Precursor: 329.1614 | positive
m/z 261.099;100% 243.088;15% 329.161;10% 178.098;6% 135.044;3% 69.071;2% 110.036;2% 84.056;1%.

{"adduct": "[M+H]+", "formula": "C17H20N4O3", "fragments": "261.099 C12H13N4O3+; 243.088 C12H11N4O2+; 178.098 C9H12N3O+; 135.044 C8H7O2+", "rdbe": "10", "smiles": "CC(C1CC1)n1cc(NC(=O)NCc2ccc(C(=O)O)cc2)cn1", "name": "4-[({[1-(1-cyclopropylethyl)-1H-pyrazol-4-yl]carbamoyl}amino)methyl]benzoic acid", "instrument": "Bruker timsTOF Pro 2", "collision_energy": "20 eV", "ccs": "188.2"}
